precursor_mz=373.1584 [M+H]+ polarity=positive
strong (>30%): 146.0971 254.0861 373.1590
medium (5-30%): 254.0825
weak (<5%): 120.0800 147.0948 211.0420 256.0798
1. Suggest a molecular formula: C20H24N2O3S
2. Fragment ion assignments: 256.0798 C15H14NOS+; 254.0861 C12H16NO3S+; 146.0971 C10H12N+
3. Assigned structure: CCc1ccc(C(=O)N2CCN(C)c3ccccc3C2)cc1S(C)(=O)=O
4. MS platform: Bruker timsTOF Pro 2
5. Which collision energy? 20 eV
6. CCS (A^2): 187.1
